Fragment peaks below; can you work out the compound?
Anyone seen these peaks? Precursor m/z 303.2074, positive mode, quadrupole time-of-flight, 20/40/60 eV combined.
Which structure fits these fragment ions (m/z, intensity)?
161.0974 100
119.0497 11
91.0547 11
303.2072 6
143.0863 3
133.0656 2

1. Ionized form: [M+H]+
2. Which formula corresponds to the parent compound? C18H26N2O2
3. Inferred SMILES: CNC(=O)C1CCN(Cc2ccc3c(c2)CC(C)(C)O3)CC1
